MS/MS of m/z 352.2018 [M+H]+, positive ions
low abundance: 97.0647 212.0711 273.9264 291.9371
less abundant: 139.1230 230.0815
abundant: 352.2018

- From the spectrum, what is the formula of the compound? C21H25N3O2
- Which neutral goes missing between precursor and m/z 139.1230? C13H11NO2
- Predicted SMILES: O=C(c1cccc(OCc2cccnc2)c1)N1CCC2CNCC2CC1
- Which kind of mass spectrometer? Orbitrap ID-X
- Collision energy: NCE 20
